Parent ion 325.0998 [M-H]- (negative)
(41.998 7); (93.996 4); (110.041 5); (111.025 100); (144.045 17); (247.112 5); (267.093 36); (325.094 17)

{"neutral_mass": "326.1067", "formula": "C18H15FN2O3", "diagnostic_ions": "41.998 = cyanate", "groups": "amide, benzene ring, pyridine, furan, aryl fluoride", "smiles": "O=C(COc1ccc(F)cc1)NCc1ccnc(-c2ccco2)c1", "instrument": "Orbitrap ID-X", "collision_energy": "stepped or merged NCE 20/30/60"}
